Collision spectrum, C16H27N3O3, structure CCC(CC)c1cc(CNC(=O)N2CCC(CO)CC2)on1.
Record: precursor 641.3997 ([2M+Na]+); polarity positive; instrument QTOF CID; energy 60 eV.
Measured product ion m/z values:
332.195(100)  262.116(52)  217.096(10)
138.091(3)  138.087(3)  147.018(3)
